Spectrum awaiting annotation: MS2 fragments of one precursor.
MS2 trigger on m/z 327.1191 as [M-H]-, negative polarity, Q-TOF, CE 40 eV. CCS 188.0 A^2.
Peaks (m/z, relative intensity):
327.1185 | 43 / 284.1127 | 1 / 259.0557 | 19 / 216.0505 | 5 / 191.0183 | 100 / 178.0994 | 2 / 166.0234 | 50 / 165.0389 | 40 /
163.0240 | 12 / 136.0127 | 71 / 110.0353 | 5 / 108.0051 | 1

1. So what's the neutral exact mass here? 328.1259
2. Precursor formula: C13H14F3N6O-
3. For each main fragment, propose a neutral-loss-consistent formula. 259.0557 C8H6F3N6O-; 191.0183 C5H2F3N4O-; 165.0389 C4H4F3N4-; 163.0240 C4H2F3N4-; 136.0127 C3HF3N3-; 110.0353 C4H4N3O-
4. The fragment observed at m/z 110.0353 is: C4H4N3O-
5. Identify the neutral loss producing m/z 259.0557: C5H8
6. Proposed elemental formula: C13H15F3N6O
7. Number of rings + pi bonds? 8
8. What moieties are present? amide, pyrazole, trifluoromethyl
9. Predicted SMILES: O=C(NCc1nc(C(F)(F)F)n[nH]1)c1ccnn1C1CCCC1
10. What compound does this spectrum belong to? 1-cyclopentyl-N-{[3-(trifluoromethyl)-1H-1,2,4-triazol-5-yl]methyl}-1H-pyrazole-5-carboxamide
